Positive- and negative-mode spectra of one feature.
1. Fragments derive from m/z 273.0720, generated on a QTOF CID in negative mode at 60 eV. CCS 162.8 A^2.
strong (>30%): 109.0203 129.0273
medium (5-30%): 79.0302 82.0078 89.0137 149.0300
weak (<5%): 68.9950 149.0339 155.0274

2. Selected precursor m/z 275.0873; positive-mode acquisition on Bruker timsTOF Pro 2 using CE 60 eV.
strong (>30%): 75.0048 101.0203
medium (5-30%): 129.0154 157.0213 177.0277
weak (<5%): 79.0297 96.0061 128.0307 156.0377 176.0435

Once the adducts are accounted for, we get 274.0793 from 273.0720 as [M-H]-, 274.0800 from 275.0873 as [M+H]+.
1. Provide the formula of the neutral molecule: C9H9F3N6O
2. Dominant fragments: from the [M-H]- precursor, 129.0273 C5H3F2N2-, 109.0203 C5H2FN2-, 89.0137 C5HN2-, 79.0302 C4H3N2-, 68.9950 CF3-
3. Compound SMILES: Cc1c(C(F)(F)F)n[nH]c1C(=O)NCc1c[nH]nn1
